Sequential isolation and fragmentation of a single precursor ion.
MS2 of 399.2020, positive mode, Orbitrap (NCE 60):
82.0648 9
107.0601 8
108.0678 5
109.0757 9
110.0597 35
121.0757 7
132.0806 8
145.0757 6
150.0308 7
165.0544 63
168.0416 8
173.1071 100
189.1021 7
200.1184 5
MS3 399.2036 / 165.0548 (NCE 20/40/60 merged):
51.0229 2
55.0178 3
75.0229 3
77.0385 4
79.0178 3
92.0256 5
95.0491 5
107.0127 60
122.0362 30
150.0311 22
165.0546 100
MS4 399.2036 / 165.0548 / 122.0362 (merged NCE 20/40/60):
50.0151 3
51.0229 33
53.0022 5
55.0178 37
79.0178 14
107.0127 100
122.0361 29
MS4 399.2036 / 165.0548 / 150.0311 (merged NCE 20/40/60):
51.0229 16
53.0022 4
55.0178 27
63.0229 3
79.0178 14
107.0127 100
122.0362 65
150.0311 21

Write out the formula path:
C21H27N4O4+, minus C12H18N4O gives C9H9O3+, minus C2H3O gives C7H6O2+
C21H27N4O4+, minus C12H18N4O gives C9H9O3+, minus CH3 gives C8H6O3+
{"adduct": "[M+H]+", "formula": "C21H26N4O4", "smiles": "COc1cccc(OC)c1C(=O)NCc1cccnc1N1CCC(C(N)=O)CC1"}
